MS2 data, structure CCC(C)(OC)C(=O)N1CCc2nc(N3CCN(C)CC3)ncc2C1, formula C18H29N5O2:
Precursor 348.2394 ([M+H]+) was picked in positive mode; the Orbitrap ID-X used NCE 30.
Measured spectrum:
strong (>30%): 291.1815 [C15H23N4O2+] 348.2393 [C18H30N5O2+]
medium (5-30%): 148.0865 [C8H10N3+] 175.0978 [C9H11N4+] 190.0970 [C10H12N3O+] 217.1439 [C12H17N4+] 231.1604 [C13H19N4+] 259.1549 [C14H19N4O+]
